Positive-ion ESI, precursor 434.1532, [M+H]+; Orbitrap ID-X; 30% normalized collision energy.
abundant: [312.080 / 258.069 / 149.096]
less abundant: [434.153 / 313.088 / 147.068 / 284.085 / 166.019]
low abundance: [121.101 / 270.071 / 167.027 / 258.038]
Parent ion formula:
C24H24N3O3S+
Fragment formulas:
312.080 C16H14N3O2S+; 284.085 C15H14N3OS+; 258.069 C13H12N3OS+; 149.096 C10H13O+; 147.068 C9H9NO+
Based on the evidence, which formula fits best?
C24H23N3O3S
Output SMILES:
Cc1ccc(C)c(OC(C)C(=O)Nc2ccc(-c3csc4nc(C)cc(=O)n34)cc2)c1
